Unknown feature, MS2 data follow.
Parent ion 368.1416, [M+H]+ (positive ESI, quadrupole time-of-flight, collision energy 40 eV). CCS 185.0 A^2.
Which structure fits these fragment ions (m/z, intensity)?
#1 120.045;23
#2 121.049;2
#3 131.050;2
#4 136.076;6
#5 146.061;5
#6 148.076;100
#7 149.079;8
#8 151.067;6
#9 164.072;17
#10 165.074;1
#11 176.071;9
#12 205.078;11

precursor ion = C20H19FN3O3+
fragments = 205.078 C11H10FN2O+; 176.071 C10H10NO2+; 151.067 C8H8FN2+; 136.076 C8H10NO+; 120.045 C7H6NO+
formula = C20H18FN3O3
rdbe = 13
smiles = Cc1ccc(-c2noc(CCN3C(=O)C(C)Oc4ccccc43)n2)cc1F
